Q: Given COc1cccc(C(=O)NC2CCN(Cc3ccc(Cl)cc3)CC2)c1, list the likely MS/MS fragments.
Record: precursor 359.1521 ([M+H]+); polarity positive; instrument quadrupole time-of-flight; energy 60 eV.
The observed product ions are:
77.0386 Th, 10
89.0386 Th, 13
92.0257 Th, 5
98.9997 Th, 5
107.0493 Th, 11
125.0156 Th, 100
135.0445 Th, 7
